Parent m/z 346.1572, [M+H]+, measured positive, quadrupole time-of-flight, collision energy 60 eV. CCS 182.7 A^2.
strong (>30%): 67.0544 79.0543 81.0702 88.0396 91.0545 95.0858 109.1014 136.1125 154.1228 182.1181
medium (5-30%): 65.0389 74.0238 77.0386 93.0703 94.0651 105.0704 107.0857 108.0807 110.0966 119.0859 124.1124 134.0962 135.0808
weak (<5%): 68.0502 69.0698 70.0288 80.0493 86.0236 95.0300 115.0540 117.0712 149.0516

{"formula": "C18H20FN3O3", "smiles": "O=C(O)C1CC2CCCCC2N1Cc1nc(-c2ccc(F)cc2)no1"}
